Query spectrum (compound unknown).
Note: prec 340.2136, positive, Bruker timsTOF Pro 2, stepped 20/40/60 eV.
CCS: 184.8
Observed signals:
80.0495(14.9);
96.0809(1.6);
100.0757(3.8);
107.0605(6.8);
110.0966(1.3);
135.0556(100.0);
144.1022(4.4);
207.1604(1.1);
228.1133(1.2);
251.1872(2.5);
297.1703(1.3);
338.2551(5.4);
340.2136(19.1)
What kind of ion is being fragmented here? [M+H]+
Give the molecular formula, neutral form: C19H25N5O
Top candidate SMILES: CNc1ccc(C(=O)N(C)CC2CCN(C)C2c2cccnc2)cn1
Compound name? N-methyl-N-{[(2R,3S)-1-methyl-2-(pyridin-3-yl)pyrrolidin-3-yl]methyl}-6-(methylamino)pyridine-3-carboxamide
